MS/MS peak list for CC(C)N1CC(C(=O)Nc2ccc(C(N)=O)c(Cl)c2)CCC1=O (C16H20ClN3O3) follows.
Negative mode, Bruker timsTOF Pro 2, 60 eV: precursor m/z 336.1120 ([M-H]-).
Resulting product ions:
      M/Z rel. int.
===================
  69.0356        12
  90.0353        50
 100.0762        13
 112.0764        78
 126.0122         9
 133.0400        83
 169.0182       100
 223.0292        16
